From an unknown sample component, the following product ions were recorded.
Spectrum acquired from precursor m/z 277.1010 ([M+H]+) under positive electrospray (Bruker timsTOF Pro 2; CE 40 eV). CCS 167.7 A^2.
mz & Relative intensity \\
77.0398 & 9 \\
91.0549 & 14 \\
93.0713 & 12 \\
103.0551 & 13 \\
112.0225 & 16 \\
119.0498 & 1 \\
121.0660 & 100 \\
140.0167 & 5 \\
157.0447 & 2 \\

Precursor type [M+H]+; M(neutral) = 277.1010 - 1.0073 = 276.0937 Da.
A 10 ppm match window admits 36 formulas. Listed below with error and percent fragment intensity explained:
C14H16N2O2S +1.7 ppm, 100%
C11H17FN2O3S -2.4 ppm, 100%
C9H17ClN6S +4.8 ppm, 100%
Explained-intensity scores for C14H16N2O2S and C9H17ClN6S are indistinguishable; the molecular formula is C14H16N2O2S (+1.7 ppm, RDBE 8).
Breaking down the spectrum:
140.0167 C6H6NOS+, loss of C8H11NO
121.0660 C8H9O+, loss of C6H8N2OS
112.0225 C5H6NS+, loss of C9H11NO2
103.0551 C8H7+, loss of C6H10N2O2S
93.0713 C7H9+, loss of C7H8N2O2S
91.0549 C7H7+, loss of C7H10N2O2S
77.0398 C6H5+, loss of C8H12N2O2S
Fragments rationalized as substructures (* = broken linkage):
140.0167 *C(=O)Cc1csc(C)n1
121.0660 *C1CCCc2occc21
112.0225 *Cc1csc(C)n1
Hence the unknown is Cc1nc(CC(=O)NC2CCCc3occc32)cs1, corresponding to C14H16N2O2S.
